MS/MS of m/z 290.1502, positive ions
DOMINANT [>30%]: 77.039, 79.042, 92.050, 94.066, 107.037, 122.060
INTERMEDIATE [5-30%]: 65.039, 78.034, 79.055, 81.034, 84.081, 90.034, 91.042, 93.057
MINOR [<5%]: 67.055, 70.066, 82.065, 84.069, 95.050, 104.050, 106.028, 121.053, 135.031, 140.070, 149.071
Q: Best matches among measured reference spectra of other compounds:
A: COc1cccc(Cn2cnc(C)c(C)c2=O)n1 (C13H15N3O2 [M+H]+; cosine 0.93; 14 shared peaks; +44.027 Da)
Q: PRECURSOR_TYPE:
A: [M+H]+
Q: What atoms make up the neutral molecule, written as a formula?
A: C15H19N3O3
Q: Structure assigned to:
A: 1-cyclopropyl-4-[2-(6-methoxypyridin-2-yl)acetyl]piperazin-2-one
Q: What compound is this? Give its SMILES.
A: N1(C(=O)Cc2cccc(OC)n2)CCN(C2CC2)C(=O)C1
Q: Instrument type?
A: Bruker timsTOF Pro 2
Q: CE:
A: 60 eV
Q: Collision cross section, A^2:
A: 171.8
